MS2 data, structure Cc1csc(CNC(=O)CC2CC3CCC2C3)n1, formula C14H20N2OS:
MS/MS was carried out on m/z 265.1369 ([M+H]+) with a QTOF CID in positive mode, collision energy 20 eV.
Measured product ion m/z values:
strong (>30%): 112.022 [C5H6NS+] 129.049 [C5H9N2S+] 265.138 [C14H21N2OS+]
medium (5-30%): 109.102 [C8H13+] 137.097 [C9H13O+]
